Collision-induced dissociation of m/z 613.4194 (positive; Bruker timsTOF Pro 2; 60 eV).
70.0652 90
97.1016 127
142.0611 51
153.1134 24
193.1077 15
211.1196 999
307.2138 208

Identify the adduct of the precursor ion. [2M+H]+. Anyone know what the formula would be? C16H26N4O2. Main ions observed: 307.2138 C16H27N4O2+, 211.1196 C9H15N4O2+, 142.0611 C5H8N3O2+, 97.1016 C7H13+, 70.0652 C4H8N+. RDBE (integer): 6. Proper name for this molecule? 2-[(2-methylcyclohexyl)oxy]-N-[1-(pyrrolidin-3-yl)-1H-pyrazol-3-yl]acetamide. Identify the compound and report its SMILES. CC1CCCCC1OCC(=O)Nc1ccn(C2CCNC2)n1.
